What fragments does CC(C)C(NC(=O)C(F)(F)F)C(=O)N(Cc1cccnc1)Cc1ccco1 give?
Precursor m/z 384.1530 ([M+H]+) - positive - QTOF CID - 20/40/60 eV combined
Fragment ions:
m/z & Relative & assignment \\
81.0336 & 100 & C5H5O+ \\
92.0499 & 5 & C6H6N+ \\
93.0575 & 5 & C6H7N+ \\
94.0653 & 5 & C6H8N+ \\
121.0766 & 7 & C7H9N2+ \\
168.0640 & 2 & C6H9F3NO+ \\
384.1543 & 83 & C18H21F3N3O3+ \\
CCS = 181.9
